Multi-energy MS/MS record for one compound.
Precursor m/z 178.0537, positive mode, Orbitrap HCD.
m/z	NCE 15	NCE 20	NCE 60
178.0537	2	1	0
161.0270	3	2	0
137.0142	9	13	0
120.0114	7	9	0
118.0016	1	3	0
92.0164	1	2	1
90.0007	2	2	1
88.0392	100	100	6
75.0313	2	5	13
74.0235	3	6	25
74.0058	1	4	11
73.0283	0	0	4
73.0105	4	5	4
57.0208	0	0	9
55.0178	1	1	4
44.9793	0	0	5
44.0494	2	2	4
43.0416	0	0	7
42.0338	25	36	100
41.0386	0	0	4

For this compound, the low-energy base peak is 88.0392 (C3H6NO2+) and the high-energy base peak is 42.0338 (C2H4N+).
- Which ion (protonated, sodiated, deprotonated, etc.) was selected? [M+H]+
- Assign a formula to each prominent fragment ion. 137.0142 C3H7NO3S+, 88.0392 C3H6NO2+, 75.0313 C2H5NO2+, 74.0235 C2H4NO2+, 74.0058 C2H4NS+, 42.0338 C2H4N+
- Chemical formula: C6H11NO3S
- To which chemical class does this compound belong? Amino acids, peptides, and analogues
- Structural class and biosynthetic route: Amino acids and Peptides / Small peptides
- Give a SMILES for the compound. C=CC[S+]([O-])CC(N)C(=O)O
- What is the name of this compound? Alliin
- Common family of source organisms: Amaryllidaceae
